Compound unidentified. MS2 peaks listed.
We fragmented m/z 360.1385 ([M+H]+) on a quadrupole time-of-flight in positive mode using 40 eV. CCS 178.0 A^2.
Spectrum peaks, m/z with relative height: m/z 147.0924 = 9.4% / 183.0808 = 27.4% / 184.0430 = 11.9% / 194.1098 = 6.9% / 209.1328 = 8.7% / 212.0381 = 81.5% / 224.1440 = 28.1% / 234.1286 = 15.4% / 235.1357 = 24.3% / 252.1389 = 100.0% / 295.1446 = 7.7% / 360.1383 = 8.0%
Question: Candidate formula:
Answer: C18H21N3O3S
Question: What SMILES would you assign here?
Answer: Cc1cc(S(N)(=O)=O)cc(C(=O)N2CCCC2c2cccnc2)c1C
